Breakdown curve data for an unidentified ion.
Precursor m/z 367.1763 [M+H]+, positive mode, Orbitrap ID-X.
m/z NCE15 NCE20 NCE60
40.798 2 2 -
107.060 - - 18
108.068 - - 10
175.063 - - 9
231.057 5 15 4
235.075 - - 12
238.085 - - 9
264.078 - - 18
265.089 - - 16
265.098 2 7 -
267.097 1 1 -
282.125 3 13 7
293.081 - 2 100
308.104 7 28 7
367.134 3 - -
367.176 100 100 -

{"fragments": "308.104 C17H14N3O3+, 282.125 C16H16N3O2+, 264.078 C15H10N3O2+, 235.075 C16H11O2+, 108.068 C6H8N2+, 107.060 C6H7N2+", "formula": "C20H22N4O3", "class": "Diazanaphthalenes / Benzodiazines", "smiles": "CCCNC(=O)N1N=C(c2ccc(N)cc2)c2cc3c(cc2C1C)OCO3"}
